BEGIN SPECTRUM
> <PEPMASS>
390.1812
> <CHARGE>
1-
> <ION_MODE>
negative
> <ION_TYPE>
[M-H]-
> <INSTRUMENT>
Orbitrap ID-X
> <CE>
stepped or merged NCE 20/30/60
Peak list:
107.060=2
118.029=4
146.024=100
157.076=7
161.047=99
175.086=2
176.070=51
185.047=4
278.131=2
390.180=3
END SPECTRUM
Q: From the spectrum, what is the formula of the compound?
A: C23H25N3O3
Q: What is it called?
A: N-[3-(3,4-dimethoxyphenyl)-4-ethyl-3H-1,5-benzodiazepin-2-yl]cyclopropanecarboxamide
Q: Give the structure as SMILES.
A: CCC1=Nc2ccccc2N=C(NC(=O)C2CC2)C1c1ccc(OC)c(OC)c1
